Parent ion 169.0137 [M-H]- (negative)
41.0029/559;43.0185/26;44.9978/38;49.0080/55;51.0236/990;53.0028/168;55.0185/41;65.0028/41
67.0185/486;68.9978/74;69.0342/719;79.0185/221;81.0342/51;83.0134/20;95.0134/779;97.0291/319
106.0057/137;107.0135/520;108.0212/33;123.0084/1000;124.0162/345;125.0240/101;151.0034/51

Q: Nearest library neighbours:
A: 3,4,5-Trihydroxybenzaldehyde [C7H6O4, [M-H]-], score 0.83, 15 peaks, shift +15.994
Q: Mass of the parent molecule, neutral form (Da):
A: 170.0215
Q: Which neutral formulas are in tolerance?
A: C5H8F2O2S (-1.9 ppm), C7H6O5 (-3.2 ppm), C8H7FOS (+4.8 ppm)
Q: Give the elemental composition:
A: C7H6O5
Q: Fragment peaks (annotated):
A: 125.0240 C6H5O3-, 124.0162 C6H4O3-, 123.0084 C6H3O3-, 107.0135 C6H3O2-, 106.0057 C6H2O2-, 97.0291 C5H5O2-, 95.0134 C5H3O2-, 79.0185 C5H3O-
Q: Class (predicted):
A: Benzoic acids and derivatives
Q: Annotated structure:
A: O=C(O)c1ccc(O)c(O)c1O
Q: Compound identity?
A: 2,3,4-TRIHYDROXYBENZOIC ACID
Q: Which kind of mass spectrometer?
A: Orbitrap ID-X
Q: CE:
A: 60% (normalized)
